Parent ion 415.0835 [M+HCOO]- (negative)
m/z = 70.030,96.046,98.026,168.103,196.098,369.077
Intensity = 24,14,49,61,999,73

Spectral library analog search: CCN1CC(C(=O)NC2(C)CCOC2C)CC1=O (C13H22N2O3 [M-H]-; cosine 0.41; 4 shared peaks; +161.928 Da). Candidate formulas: C17H20Cl2N2O3 (+0.5 ppm), C14H16FN4O5P (+2.9 ppm), C14H17F3O8 (-6.1 ppm), C15H21ClF2O4S (+9.7 ppm); 159 CHNOPSFCl formulas within 10 ppm. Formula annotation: C17H20Cl2N2O3. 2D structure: O1CCCC1C(C)NC(=O)C1CC(=O)N(c2cc(Cl)cc(Cl)c2)C1. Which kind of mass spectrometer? Bruker timsTOF Pro 2. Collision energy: 20/40/60 eV combined. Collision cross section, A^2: 198.5.
